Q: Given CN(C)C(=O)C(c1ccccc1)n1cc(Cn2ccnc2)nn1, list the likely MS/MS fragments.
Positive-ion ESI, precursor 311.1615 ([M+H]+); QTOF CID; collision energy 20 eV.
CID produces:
72.045 6
134.097 100
162.092 7
215.118 13
311.162 13
